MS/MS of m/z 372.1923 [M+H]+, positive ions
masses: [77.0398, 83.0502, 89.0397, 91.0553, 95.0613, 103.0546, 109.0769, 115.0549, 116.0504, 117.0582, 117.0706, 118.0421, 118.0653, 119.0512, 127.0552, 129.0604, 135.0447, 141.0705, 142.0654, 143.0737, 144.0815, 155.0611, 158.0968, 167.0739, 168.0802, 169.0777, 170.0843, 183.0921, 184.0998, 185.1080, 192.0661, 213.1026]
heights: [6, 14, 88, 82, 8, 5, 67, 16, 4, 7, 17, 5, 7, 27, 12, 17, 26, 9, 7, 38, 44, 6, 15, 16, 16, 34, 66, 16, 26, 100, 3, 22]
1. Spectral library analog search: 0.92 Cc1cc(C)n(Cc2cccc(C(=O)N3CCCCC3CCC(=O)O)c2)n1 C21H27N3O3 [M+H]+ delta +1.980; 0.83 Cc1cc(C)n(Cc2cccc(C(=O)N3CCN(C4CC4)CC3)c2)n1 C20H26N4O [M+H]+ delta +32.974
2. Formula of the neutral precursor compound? C20H25N3O4
3. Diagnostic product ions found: 91.0553 = benzyl/tropylium
4. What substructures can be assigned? carboxylic acid, amide, benzene ring, pyrazole
5. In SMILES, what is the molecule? Cc1cc(C)n(Cc2cccc(C(=O)N(CC(=O)O)C3CCOCC3)c2)n1
6. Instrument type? Bruker timsTOF Pro 2
7. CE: 60 eV
8. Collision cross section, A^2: 188.4
